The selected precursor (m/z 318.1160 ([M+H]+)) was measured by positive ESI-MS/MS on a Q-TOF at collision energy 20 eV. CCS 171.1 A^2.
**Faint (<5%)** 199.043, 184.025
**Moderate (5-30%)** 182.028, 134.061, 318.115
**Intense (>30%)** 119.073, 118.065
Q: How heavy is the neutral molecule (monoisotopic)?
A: 317.1086
Q: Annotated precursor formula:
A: C17H20NO3S+
Q: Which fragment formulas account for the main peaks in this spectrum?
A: 182.028 C8H8NO2S+; 119.073 C8H9N+; 118.065 C8H8N+
Q: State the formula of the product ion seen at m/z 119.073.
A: C8H9N+
Q: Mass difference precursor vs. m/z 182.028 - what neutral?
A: C9H12O
Q: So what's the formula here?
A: C17H19NO3S
Q: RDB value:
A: 9
Q: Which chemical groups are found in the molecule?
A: methoxy, aniline nitrogen, sulfonamide, benzene ring
Q: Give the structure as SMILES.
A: COc1cc(C)c(C)cc1S(=O)(=O)N1CCc2ccccc21
Q: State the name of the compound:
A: 1-(2-methoxy-4,5-dimethylbenzenesulfonyl)-2,3-dihydro-1H-indole
